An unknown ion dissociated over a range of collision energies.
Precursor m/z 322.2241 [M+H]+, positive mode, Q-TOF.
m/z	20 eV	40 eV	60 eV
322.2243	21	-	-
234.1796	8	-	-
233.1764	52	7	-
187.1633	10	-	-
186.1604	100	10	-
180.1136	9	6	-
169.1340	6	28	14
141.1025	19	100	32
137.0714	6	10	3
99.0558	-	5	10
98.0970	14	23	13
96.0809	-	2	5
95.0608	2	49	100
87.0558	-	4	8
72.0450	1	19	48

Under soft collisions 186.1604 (C9H20N3O+) leads; under hard collisions 95.0608 (C5H7N2+) leads.
1. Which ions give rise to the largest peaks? 233.1764 C13H21N4+, 186.1604 C9H20N3O+, 169.1340 C9H17N2O+, 141.1025 C7H13N2O+, 137.0714 C7H9N2O+, 99.0558 C4H7N2O+, 98.0970 C6H12N+, 95.0608 C5H7N2+
2. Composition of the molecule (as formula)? C16H27N5O2
3. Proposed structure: CN(C)C(=O)N1CCN(C(=O)CCc2cnn(C)c2)C(C)(C)C1
4. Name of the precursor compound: N,N,3,3-tetramethyl-4-[3-(1-methyl-1H-pyrazol-4-yl)propanoyl]piperazine-1-carboxamide
